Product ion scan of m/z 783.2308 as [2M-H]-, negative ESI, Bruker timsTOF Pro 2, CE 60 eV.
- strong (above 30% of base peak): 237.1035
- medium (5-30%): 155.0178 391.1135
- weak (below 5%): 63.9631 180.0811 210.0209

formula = C22H20N2O3S
smiles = O=C(CNS(=O)(=O)Cc1ccccc1)Nc1ccc2c(c1)Cc1ccccc1-2
